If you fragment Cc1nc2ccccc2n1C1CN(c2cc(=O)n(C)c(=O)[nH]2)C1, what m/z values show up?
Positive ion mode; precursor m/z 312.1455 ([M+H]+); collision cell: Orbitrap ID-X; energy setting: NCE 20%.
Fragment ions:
123.0552	3
133.0759	5	C8H9N2+
159.0916	15	C10H11N2+
180.0768	31	C8H10N3O2+
255.1240	2
312.1456	100	C16H18N5O2+
